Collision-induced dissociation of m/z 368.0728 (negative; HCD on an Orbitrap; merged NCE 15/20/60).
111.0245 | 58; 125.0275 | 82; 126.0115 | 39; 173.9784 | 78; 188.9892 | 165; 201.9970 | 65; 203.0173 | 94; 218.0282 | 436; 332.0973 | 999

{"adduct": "[M+Cl]-", "formula": "C14H20FNO5S", "fragments": "332.0973 C14H19FNO5S-; 218.0282 C11H8NO2S-", "smiles": "C1CC(O)(CNS(=O)(=O)c2ccc(OCC)c(F)c2)CCO1"}
